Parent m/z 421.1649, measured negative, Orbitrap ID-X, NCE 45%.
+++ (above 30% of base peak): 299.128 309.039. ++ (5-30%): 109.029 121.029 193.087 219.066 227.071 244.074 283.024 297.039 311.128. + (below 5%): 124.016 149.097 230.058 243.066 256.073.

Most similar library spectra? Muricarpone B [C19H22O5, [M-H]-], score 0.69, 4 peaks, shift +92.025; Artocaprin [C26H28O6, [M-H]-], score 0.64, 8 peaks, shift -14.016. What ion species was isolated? [M-H]-. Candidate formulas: C19H27N4O5P (+0.6 ppm), C25H26O6 (-1.8 ppm), C16H28F2N6OS2 (-2.9 ppm), C15H27ClF4N4O3 (+3.3 ppm), C14H27F4N4O4P (+3.7 ppm); 87 CHNOPSFCl formulas within 5 ppm. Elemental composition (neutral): C25H26O6. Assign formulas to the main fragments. 309.039 C17H9O6-; 299.128 C18H19O4-; 297.039 C16H9O6-; 283.024 C15H7O6-; 109.029 C6H5O2-. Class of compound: Phenylpropanoids and polyketides > Flavonoids > Flavones. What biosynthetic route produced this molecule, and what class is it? Shikimates and Phenylpropanoids; Flavonoids; Flavones. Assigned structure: CC(C)=CCc1c(-c2ccc(O)cc2O)oc2c(CC=C(C)C)c(O)cc(O)c2c1=O. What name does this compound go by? Mulberrin. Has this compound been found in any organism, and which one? Morus alba, Artocarpus heterophyllus and others.
